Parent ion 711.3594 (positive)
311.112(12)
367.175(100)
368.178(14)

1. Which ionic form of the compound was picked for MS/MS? [2M+Na]+
2. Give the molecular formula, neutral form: C18H24N4O3
3. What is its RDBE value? 9
4. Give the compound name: ethyl 3-(N-ethyl-1-tert-butyl-1H-1,2,4-triazole-3-amido)benzoate
5. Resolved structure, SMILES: CCOC(=O)c1cccc(N(CC)C(=O)c2ncn(C(C)(C)C)n2)c1
6. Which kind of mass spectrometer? Bruker timsTOF Pro 2
7. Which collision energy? 40 eV
8. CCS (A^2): 279.0
